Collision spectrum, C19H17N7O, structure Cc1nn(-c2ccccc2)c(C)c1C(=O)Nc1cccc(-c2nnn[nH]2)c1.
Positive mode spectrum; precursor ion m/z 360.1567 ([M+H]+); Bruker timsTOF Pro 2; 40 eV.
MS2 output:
**30-100%** 199.087
**5-30%** 173.109; 200.083
**0-5%** 117.044; 171.092; 158.085; 146.096; 159.056; 143.085; 132.056
CCS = 195.3
